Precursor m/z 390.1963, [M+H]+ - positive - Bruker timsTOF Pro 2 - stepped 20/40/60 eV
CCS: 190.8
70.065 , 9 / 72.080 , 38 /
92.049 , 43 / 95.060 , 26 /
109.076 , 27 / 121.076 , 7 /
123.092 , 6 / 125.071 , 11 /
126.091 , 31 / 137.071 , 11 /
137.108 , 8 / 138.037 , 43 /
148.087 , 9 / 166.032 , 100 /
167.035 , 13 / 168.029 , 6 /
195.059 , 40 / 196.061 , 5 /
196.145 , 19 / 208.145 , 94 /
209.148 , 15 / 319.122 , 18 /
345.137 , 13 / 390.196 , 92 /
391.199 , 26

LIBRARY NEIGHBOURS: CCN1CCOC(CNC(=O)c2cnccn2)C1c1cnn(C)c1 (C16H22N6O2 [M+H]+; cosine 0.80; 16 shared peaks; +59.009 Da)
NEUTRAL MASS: 389.1885
CANDIDATE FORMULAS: C19H24F5N3 (0.0 ppm), C19H27N5O2S (+1.2 ppm), C15H31Cl2F2N5 (-8.8 ppm); 77 CHNOPSFCl formulas within 10 ppm
FORMULA: C19H27N5O2S
GROUPS: amide; tertiary amine; thioether; pyridine; morpholine; pyrazole
SMILES: CCN1CCOC(CNC(=O)c2ncccc2CSC)C1c1cnn(C)c1
